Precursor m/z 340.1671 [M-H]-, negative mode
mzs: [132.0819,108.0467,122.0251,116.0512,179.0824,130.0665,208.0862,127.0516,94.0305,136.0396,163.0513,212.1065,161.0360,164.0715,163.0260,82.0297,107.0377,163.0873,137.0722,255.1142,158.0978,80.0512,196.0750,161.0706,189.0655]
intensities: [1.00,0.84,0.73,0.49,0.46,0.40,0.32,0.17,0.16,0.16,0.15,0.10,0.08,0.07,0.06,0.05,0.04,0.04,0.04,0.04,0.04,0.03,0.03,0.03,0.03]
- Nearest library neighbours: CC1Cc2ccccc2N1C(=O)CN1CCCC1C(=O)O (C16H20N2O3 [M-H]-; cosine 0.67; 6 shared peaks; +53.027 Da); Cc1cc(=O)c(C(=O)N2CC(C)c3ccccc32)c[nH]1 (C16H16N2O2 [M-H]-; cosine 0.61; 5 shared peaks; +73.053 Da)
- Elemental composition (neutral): C19H23N3O3
- Determine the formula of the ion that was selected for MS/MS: C19H22N3O3-
- Proposed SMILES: CCNC(=O)CNC(=O)c1ccoc1CN1c2ccccc2CC1C
- Which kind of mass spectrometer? Bruker timsTOF Pro 2
- Which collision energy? 40 eV
- Collision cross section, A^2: 187.0
